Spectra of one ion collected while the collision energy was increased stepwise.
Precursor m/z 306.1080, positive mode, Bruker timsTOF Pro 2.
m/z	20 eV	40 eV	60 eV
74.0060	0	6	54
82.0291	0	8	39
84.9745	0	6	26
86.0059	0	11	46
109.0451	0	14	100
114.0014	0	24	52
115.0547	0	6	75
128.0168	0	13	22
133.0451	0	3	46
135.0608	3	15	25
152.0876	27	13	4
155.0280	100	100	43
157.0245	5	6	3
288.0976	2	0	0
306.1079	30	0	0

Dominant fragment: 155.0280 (C6H7N2OS+) at low energy, 109.0451 (C7H6F+) at high energy.
ADDUCT: [M+H]+
FRAGMENTS: 155.0280 C6H7N2OS+; 152.0876 C9H11FN+; 135.0608 C9H8F+; 133.0451 C9H6F+; 128.0168 C5H6NOS+; 115.0547 C9H7+; 109.0451 C7H6F+; 82.0291 C4H4NO+
FORMULA: C15H16FN3OS
SMILES: CNc1snc(C)c1C(=O)NC1CC1c1cccc(F)c1
NAME: N-[2-(3-fluorophenyl)cyclopropyl]-3-methyl-5-(methylamino)-1,2-thiazole-4-carboxamide
